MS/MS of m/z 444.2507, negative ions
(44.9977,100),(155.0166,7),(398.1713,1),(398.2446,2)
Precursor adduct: [M+HCOO]-
Give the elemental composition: C23H33N3O3
Notes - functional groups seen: amide, methoxy, urea, benzene ring, piperidine, pyrrolidine
Give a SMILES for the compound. COc1cccc(CC(NC(=O)C2CCCN(C(=O)N3CCCC3)C2)C2CC2)c1
Instrument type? Orbitrap ID-X
Energy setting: NCE 20
